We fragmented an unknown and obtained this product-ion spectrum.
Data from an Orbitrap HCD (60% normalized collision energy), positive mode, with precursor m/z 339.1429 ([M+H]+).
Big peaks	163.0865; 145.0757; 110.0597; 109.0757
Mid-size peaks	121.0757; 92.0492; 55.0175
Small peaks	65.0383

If [M+H]+ is correct, the neutral compound is 339.1429 - 1.0073 = 338.1356 Da.
29 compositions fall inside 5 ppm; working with C16H17F3N4O (+0.5 ppm; RDBE 9).
Major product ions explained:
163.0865 C9H11N2O+, loss of C7H7F3N2
145.0757 C9H9N2+, loss of C7H9F3N2O
121.0757 C7H9N2+, loss of C9H9F3N2O
109.0757 C6H9N2+, loss of C10H9F3N2O
92.0492 C6H6N+, loss of C10H12F3N3O
55.0175 C3H3O+, loss of C13H15F3N4
The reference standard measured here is 3-[5-cyclopropyl-3-(trifluoromethyl)-1H-pyrazol-1-yl]-N-(4-methyl-2-pyridinyl)propanamide, C16H17F3N4O, Cc1ccnc(NC(=O)CCn2nc(C(F)(F)F)cc2C2CC2)c1.
Positional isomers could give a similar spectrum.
